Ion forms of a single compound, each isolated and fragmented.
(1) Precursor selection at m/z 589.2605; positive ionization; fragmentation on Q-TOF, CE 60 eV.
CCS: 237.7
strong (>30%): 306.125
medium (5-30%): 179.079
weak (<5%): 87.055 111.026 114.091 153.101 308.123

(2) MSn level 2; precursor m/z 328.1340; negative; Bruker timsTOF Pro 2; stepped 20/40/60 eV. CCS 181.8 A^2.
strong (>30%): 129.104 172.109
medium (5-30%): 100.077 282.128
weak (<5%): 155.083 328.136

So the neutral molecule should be 283.1356 from 589.2605 as [2M+Na]+, 283.1358 from 328.1340 as [M+HCOO]-.
Formula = C13H21N3O2S
Fragments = from the [2M+Na]+ precursor, 306.125 C13H21N3NaO2S+, 179.079 C7H12N2NaO2+, 114.091 C6H12NO+, 111.026 C6H7S+
Smiles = CC(C)C(=O)NCCNC(=O)NCCc1cccs1
